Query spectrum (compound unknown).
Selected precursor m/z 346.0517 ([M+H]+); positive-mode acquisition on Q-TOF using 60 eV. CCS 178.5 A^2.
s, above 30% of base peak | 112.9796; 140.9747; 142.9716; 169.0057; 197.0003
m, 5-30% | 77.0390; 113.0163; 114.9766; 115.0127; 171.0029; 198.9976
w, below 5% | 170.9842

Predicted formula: C14H16ClNO5S
Which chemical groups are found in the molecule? amide, benzene ring, aryl chloride
Any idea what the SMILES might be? C1CS(=O)(=O)CC1CNC(=O)c1cc(Cl)c2c(c1)OCCO2
Proposed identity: 8-chloro-N-[(1,1-dioxo-1lambda6-thiolan-3-yl)methyl]-2,3-dihydro-1,4-benzodioxine-6-carboxamide
